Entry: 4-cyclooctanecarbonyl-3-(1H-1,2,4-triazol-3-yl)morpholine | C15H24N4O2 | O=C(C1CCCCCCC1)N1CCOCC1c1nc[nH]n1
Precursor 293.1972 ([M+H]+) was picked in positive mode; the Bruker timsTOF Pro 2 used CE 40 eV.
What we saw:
dominant: 69.0707 70.0408 86.0609 155.0930
intermediate: 111.1172
